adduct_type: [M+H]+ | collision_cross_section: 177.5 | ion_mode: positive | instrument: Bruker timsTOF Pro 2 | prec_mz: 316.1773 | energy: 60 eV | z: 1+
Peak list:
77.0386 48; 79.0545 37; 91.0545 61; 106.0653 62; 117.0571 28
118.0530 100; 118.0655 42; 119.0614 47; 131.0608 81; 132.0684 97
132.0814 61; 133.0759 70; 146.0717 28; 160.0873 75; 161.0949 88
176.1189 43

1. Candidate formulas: C10H27Cl2N7 (-1.5 ppm), C16H21N5O2 (+1.6 ppm), C11H22ClN9 (+4.3 ppm), C14H20F3N5 (+9.3 ppm); 24 CHNOPSFCl formulas within 10 ppm
2. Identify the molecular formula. C16H21N5O2
3. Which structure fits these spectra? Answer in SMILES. Cc1nc(C)c(C(=O)N2CCCC2c2ccc(N(C)C)nn2)o1
